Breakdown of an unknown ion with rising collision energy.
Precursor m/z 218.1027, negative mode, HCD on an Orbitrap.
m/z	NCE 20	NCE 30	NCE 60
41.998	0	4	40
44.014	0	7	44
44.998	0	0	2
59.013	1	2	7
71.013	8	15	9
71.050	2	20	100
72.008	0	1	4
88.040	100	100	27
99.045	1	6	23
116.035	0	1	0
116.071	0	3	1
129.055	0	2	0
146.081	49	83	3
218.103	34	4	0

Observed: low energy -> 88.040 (C3H6NO2-) base peak; high energy -> 71.050 (C4H7O-) base peak.
{"adduct": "[M-H]-", "fragments": "146.081 C6H12NO3-; 99.045 C5H7O2-; 88.040 C3H6NO2-; 71.050 C4H7O-; 71.013 C3H3O2-; 44.014 CH2NO-; 41.998 CNO-", "formula": "C9H17NO5", "class": "Organic oxygen compounds > Organooxygen compounds > Alcohols and polyols", "name": "pantothenic acid", "smiles": "CC(C)(CO)C(O)C(=O)NCCC(=O)O", "reported_from": "Caenorhabditis elegans"}
